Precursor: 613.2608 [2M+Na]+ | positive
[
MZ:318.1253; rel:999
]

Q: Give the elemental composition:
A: C14H21N3O2S
Q: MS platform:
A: Bruker timsTOF Pro 2
Q: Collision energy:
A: 40 eV
Q: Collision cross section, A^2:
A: 246.8
